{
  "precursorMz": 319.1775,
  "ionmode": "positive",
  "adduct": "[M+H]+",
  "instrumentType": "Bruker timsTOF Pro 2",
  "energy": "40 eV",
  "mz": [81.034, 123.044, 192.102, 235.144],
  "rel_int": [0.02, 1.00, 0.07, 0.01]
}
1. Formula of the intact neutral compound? C16H22N4O3
2. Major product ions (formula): 192.102 C11H14NO2+; 123.044 C7H7O2+
3. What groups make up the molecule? amide; tertiary amine; piperidine; furan
4. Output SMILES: Cc1cc(C(=O)NC2CCN(Cc3nnc(C)o3)CC2)c(C)o1
